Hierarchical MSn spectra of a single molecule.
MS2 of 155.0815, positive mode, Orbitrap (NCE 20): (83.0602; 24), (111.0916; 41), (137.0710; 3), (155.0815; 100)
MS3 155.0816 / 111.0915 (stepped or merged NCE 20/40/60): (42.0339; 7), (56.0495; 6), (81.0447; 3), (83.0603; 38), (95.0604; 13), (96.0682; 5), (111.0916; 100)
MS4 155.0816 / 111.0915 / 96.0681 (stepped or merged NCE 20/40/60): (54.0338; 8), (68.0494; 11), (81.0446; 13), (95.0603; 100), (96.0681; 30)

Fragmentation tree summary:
C7H11N2O2+, minus CO2 gives C6H11N2+, minus CH3 gives C5H8N2+
What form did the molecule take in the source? [M+H]+
Elemental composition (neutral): C7H10N2O2
Deduced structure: CCc1c(C(=O)O)cnn1C
Identified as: 5-ethyl-1-methyl-1H-pyrazole-4-carboxylic acid
